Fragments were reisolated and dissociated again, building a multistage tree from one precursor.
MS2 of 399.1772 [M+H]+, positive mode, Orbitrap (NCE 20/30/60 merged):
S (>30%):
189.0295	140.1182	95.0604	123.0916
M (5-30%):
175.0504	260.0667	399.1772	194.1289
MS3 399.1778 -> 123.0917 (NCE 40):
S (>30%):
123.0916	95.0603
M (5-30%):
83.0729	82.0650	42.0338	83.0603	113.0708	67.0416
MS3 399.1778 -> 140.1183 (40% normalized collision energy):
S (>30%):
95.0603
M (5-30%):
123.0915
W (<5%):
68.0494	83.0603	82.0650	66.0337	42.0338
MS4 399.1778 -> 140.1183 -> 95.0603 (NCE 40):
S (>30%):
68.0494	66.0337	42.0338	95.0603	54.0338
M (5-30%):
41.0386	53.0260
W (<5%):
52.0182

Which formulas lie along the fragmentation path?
C19H23N6O4+ -(C12H12N4O4)-> C7H11N2+
C19H23N6O4+ -(C12H9N3O4)-> C7H14N3+ -(C2H7N)-> C5H7N2+
Question: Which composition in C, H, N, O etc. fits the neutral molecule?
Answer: C19H22N6O4
Question: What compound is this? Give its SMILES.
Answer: Cc1[nH]ncc1CCCNC(=O)CCNC(=O)c1cc2cccc([N+](=O)[O-])c2[nH]1
